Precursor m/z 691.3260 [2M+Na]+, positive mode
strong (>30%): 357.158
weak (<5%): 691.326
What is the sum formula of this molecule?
C21H22N2O2
Which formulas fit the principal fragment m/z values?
357.158 C21H22N2NaO2+
MS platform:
Bruker timsTOF Pro 2
Energy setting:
20 eV
CCS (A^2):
263.2
